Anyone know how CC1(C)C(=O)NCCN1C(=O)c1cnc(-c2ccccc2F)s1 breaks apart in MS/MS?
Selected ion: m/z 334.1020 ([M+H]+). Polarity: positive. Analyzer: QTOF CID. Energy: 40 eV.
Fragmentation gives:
m/z 180.029: 1000 "C9H7FNS+";
m/z 178.013: 761 "C9H5FNS+";
m/z 206.008: 617 "C10H5FNOS+";
m/z 334.103: 268 "C16H17FN3O2S+";
m/z 249.051: 153 "C12H10FN2OS+";
m/z 127.087: 123 "C6H11N2O+";
m/z 223.034: 53 "C10H8FN2OS+";
m/z 276.060: 49 "C13H11FN3OS+";
m/z 301.068: 34 "C15H12FN3OS+";
m/z 235.034: 26 "C11H8FN2OS+";
m/z 112.076: 26 "C6H10NO+"
CCS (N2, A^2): 178.7
